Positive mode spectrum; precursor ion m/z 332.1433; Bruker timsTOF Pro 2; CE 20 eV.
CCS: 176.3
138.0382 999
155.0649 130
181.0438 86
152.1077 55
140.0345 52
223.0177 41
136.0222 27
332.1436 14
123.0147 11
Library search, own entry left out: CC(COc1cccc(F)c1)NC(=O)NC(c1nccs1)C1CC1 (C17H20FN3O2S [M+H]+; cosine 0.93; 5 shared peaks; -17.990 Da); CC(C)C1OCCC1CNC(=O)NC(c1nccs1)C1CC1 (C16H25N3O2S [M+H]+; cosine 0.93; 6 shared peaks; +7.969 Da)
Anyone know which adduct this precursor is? [M+H]+
Formula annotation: C17H21N3O2S
What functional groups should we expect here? urea; benzene ring; thiazole
Resolved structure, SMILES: Cc1cccc(OCCNC(=O)NC(c2nccs2)C2CC2)c1
